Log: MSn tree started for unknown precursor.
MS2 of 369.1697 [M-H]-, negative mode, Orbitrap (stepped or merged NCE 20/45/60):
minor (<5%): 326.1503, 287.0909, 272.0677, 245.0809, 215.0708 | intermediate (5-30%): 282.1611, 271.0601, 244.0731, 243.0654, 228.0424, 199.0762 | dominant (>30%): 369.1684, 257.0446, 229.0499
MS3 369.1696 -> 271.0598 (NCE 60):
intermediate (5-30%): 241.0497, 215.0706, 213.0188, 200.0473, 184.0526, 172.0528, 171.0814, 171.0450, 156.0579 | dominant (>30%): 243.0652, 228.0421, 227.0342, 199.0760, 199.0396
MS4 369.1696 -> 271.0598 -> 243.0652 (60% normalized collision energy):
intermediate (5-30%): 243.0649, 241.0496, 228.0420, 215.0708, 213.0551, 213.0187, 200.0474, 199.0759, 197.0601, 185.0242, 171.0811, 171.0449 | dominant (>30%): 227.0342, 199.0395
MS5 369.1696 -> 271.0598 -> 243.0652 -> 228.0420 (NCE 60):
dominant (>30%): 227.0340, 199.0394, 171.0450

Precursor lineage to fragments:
C22H25O5- -(C7H14)-> C15H11O5- -(CO)-> C14H11O4- -(CH3)-> C13H8O4-
Formula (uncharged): C22H26O5. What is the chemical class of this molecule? Organoheterocyclic compounds / Naphthofurans. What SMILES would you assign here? C1(C)Oc2c3c(cc(O)c2C1(C)CCC=C(C)C)C(=O)C(OC)=C(C)C3=O. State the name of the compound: Furaquinocin C.
